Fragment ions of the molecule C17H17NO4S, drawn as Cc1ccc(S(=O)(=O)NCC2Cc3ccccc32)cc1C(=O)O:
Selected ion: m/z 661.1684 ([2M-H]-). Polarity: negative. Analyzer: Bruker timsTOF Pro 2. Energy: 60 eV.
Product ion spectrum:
155.0164 [100][C7H7O2S-] 196.0437 [100][C9H10NO2S-] 170.0287 [88][C7H8NO2S-] 286.0912 [88][C16H16NO2S-] 106.0653 [15]
91.0577 [14] 195.1180 [11] 132.0792 [8]
CCS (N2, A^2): 247.8
